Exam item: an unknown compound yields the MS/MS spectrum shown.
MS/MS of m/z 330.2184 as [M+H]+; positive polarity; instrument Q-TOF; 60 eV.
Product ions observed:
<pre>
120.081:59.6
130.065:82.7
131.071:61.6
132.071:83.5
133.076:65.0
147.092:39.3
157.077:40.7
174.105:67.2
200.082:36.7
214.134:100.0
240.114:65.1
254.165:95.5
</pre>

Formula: C19H27N3O2
Rdbe: 8
Smiles: CCC(OC)C(=O)Nc1cc(C(C)(C)C)nn1-c1ccccc1C
